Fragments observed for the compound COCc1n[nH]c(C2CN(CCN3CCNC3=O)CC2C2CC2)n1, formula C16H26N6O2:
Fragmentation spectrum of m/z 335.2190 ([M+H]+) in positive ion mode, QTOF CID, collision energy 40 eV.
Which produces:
70.0651|0.04[C4H8N+] 71.0604|0.05[C3H7N2+] 113.0713|1.00[C5H9N2O+] 162.1031|0.04[C9H12N3+] 163.1237|0.02[C10H15N2+] 223.1558|0.02[C11H19N4O+] 249.1714|0.08[C13H21N4O+] 335.2207|0.03[C16H27N6O2+]
